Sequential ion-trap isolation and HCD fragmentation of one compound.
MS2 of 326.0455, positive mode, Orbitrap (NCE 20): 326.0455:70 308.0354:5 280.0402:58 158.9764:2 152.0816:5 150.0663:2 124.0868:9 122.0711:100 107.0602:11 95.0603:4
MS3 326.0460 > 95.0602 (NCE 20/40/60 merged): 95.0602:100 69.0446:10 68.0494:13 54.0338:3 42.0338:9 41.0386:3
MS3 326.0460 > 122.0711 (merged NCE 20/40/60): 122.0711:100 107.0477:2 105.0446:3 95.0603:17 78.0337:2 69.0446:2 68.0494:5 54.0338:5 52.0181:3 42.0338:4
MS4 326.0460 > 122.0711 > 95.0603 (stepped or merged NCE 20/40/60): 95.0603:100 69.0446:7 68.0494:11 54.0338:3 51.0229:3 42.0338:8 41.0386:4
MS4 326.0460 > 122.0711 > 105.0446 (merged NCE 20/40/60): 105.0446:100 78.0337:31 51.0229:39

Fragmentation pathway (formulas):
C14H14Cl2N3O2+ -(C9H7Cl2NO2)-> C5H7N2+
C14H14Cl2N3O2+ -(C8H6Cl2O2)-> C6H8N3+ -(CHN)-> C5H7N2+
C14H14Cl2N3O2+ -(C8H6Cl2O2)-> C6H8N3+ -(H3N)-> C6H5N2+
ADDUCT: [M+H]+
FORMULA: C14H13Cl2N3O2
SMILES: C1c2cn[nH]c2CCN1C(=O)C(O)c1cc(Cl)cc(Cl)c1
